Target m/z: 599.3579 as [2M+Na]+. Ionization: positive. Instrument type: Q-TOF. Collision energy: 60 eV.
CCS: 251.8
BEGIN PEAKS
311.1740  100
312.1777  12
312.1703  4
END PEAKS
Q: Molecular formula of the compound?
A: C17H24N2O2
Q: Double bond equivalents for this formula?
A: 7
